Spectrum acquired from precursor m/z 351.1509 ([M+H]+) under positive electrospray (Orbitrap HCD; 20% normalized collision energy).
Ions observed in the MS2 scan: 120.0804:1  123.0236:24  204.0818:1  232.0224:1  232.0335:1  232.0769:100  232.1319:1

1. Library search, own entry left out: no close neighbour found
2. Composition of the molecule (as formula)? C21H19FN2O2
3. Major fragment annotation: 232.0769 C13H11FNO2+; 123.0236 C7H4FO+
4. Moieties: amide, aniline nitrogen, benzene ring, furan, aryl fluoride
5. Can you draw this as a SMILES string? C1Cc2ccccc2N1C(CNC(=O)c1cccc(F)c1)c1ccco1
